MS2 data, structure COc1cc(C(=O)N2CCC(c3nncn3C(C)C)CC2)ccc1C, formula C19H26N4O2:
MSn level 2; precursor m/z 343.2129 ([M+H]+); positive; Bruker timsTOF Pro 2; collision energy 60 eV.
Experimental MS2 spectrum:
77.040:233[C6H5+] 91.056:999[C7H7+] 93.071:39[C7H9+] 105.035:82[C7H5O+] 106.042:153 121.066:375[C8H9O+] 149.061:420[C9H9O2+]
